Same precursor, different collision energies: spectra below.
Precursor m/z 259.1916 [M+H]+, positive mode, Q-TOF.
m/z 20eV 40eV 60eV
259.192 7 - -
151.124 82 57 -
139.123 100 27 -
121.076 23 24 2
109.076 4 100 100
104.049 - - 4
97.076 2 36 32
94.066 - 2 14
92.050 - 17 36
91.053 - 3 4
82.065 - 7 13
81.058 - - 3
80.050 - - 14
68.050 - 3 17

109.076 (C6H9N2+) becomes the base peak at high energy, while 139.123 (C8H15N2+) holds that role at low energy.
Top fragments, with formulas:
151.124 C9H15N2+, 139.123 C8H15N2+, 121.076 C7H9N2+, 109.076 C6H9N2+, 97.076 C5H9N2+, 94.066 C6H8N+, 92.050 C6H6N+, 80.050 C5H6N+
What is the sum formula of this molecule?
C15H22N4
Deduced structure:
CCCn1nc(C)c(CNc2ncccc2C)c1C
